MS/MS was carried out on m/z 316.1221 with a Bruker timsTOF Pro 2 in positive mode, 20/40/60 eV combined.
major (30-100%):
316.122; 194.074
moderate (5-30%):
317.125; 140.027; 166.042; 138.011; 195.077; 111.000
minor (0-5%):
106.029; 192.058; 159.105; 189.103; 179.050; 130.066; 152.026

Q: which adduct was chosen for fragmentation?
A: [M+H]+
Q: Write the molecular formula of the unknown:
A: C17H18ClN3O
Q: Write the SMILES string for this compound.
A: O=C(NC1CCN(c2ccc(Cl)cc2)CC1)c1ccncc1
